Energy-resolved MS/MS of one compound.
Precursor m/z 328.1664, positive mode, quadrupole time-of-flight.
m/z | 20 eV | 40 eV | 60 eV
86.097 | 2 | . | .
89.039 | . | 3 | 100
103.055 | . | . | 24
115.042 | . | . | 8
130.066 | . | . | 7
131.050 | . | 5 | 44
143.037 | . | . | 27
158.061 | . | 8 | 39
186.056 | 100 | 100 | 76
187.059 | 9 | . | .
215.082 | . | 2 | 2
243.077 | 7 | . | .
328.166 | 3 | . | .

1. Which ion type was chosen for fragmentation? [M+H]+
2. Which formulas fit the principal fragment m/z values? 186.056 C11H8NO2+; 158.061 C10H8NO+; 143.037 C9H5NO+
3. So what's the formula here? C18H21N3O3
4. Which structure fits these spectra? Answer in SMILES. Cn1cc(C(=O)NCC(=O)NC2CCCC2)c2ccccc2c1=O
